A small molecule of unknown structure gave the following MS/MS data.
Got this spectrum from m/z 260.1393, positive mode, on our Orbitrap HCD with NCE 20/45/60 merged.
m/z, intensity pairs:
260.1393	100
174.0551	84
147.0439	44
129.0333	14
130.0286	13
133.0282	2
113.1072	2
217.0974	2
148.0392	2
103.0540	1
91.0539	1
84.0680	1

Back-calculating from [M+H]+, 260.1393 - 1.0073 yields a neutral mass of 259.1320 Da.
5 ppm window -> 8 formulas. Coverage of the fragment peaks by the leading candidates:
C14H17N3O2 -0.2 ppm, 100%
C6H19ClFN7O -1.3 ppm, 60%
C7H17N9S -2.9 ppm, 54%
Fragment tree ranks C14H17N3O2 first (-0.2 ppm, RDBE 8).
How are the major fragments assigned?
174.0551 C10H8NO2+, loss of C4H10N2
130.0286 C8H4NO+, loss of C6H14N2O
129.0333 C9H5O+, loss of C5H13N3O
Suggested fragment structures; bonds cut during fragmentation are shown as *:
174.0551 *CCN1C(=O)c2ccccc2C1=O
Note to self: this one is O=C1c2ccccc2C(=O)N1CCN1CCNCC1, C14H17N3O2.
